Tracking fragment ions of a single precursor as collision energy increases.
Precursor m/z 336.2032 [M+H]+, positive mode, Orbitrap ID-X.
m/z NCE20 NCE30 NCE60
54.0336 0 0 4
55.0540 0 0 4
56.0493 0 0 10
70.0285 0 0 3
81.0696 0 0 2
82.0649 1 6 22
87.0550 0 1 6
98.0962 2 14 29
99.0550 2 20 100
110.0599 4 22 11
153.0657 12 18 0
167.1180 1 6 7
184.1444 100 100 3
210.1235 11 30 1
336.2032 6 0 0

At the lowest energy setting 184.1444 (C9H18N3O+) is the base peak; at the highest, 99.0550 (C4H7N2O+) is.
- Propose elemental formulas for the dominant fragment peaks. 210.1235 C10H16N3O2+, 184.1444 C9H18N3O+, 153.0657 C7H9N2O2+, 110.0599 C6H8NO+, 99.0550 C4H7N2O+, 98.0962 C6H12N+, 82.0649 C5H8N+
- What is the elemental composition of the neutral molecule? C16H25N5O3
- Propose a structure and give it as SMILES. CCc1nc(CNC(=O)N2CCC(CN3CCNC3=O)CC2)co1
